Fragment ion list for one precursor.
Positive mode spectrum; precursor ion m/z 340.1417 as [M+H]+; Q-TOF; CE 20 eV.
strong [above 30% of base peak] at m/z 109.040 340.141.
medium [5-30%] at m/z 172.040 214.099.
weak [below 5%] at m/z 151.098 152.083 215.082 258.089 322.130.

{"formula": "C17H17N5O3", "smiles": "c12ccccc1oc(CC1C(=O)NCCN1C(=O)c1cnn(C)c1)n2"}
